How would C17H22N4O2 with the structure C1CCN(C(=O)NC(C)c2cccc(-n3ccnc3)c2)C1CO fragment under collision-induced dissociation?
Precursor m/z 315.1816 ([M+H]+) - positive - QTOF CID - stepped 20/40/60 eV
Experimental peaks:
| Ion m/z | Intensity |
| ---: | ---: |
| 84.081 | 43 |
| 102.091 | 130 |
| 117.065 | 22 |
| 144.069 | 265 |
| 156.068 | 38 |
| 170.072 | 45 |
| 171.091 | 415 |
| 214.098 | 1000 |
| 315.182 | 419 |
